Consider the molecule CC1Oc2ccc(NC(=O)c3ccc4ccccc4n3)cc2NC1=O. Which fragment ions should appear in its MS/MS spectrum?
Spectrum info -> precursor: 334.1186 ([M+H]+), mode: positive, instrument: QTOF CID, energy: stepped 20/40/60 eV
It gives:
77.0387	27
101.0388	67
128.0499	999
156.0447	106
316.1082	172
334.1190	289
Collision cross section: 185.7
